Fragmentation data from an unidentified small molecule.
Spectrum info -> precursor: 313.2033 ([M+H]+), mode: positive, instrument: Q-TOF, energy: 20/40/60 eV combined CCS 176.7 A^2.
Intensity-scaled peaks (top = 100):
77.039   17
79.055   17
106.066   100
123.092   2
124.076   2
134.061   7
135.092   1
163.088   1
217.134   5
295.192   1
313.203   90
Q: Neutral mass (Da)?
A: 312.1950
Q: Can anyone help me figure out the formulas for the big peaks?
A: 217.134 C13H17N2O+; 134.061 C8H8NO+; 106.066 C7H8N+; 77.039 C6H5+
Q: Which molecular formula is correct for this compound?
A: C18H24N4O
Q: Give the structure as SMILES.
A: CCc1ccnc(C(=O)N2CCC(c3cnn(CC)c3)CC2)c1
